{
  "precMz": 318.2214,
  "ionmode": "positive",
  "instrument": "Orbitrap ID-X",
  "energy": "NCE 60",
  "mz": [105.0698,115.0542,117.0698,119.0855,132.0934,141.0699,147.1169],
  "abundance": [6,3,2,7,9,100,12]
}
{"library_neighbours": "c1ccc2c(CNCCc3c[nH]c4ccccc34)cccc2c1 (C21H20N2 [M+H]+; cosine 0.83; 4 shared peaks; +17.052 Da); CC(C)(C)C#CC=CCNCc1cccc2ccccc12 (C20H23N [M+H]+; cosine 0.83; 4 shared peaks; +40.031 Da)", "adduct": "[M+H]+", "formula": "C23H27N", "fragments": "147.1169 C11H15+; 141.0699 C11H9+; 132.0934 C10H12+", "class": "Benzenoids > Naphthalenes", "name": "butenafine", "smiles": "CN(Cc1ccc(C(C)(C)C)cc1)Cc1cccc2ccccc12"}
